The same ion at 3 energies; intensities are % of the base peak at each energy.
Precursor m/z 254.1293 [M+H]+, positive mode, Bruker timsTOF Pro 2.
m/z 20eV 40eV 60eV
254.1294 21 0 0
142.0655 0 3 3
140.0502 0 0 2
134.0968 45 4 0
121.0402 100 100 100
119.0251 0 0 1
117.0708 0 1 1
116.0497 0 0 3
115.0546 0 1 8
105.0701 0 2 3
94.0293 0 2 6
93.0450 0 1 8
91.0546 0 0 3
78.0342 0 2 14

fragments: 134.0968 C9H12N+, 121.0402 C6H5N2O+, 78.0342 C5H4N+
formula: C15H15N3O
smiles: O=C(Nc1cccnc1)N1CCc2ccccc2C1
